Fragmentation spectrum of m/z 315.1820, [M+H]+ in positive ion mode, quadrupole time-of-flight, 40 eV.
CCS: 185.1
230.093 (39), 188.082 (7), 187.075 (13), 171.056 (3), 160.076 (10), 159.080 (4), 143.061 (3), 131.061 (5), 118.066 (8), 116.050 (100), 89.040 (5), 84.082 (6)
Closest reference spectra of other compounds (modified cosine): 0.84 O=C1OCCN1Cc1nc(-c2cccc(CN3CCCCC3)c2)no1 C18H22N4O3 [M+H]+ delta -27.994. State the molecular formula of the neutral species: C17H22N4O2. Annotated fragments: 230.093 C12H12N3O2+; 188.082 C10H10N3O+; 143.061 C9H7N2+; 131.061 C8H7N2+; 118.066 C8H8N+; 116.050 C8H6N+; 89.040 C7H5+; 84.082 C5H10N+. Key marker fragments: 84.082 = tetrahydropyridinium (piperidine type). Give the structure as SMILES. CC(=O)NCc1nc(-c2cccc(CN3CCCCC3)c2)no1.
